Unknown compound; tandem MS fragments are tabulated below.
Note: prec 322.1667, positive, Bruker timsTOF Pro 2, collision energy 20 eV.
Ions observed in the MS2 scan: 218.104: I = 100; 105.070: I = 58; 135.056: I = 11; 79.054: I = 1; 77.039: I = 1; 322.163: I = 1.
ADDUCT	[M+H]+
NEUTRAL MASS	321.1590
PRECURSOR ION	C18H20N5O+
FRAGMENTS	218.104 C10H12N5O+; 135.056 C7H7N2O+; 105.070 C8H9+
FORMULA	C18H19N5O
RDBE	12
SMILES	CC(c1ccccc1)n1cc(NC(=O)c2c[nH]nc2C2CC2)cn1
